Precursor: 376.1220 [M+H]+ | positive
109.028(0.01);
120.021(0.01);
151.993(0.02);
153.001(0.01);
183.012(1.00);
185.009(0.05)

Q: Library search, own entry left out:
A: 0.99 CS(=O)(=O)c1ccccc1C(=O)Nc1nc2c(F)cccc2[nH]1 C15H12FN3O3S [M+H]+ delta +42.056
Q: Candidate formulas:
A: C19H21NO5S (+1.8 ppm), C12H16ClF2N9O (+3.4 ppm), C13H24Cl2FN3O4 (+5.2 ppm); 103 CHNOPSFCl formulas within 10 ppm
Q: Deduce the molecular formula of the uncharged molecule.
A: C19H21NO5S
Q: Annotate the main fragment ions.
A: 183.012 C8H7O3S+
Q: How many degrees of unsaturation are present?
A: 10
Q: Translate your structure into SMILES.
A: CS(=O)(=O)c1ccccc1C(=O)Nc1cccc(OCC2CCCO2)c1
Q: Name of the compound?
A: 2-methanesulfonyl-N-{3-[(oxolan-2-yl)methoxy]phenyl}benzamide
Q: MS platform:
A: Bruker timsTOF Pro 2
Q: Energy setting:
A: 40 eV
Q: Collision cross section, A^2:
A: 182.5
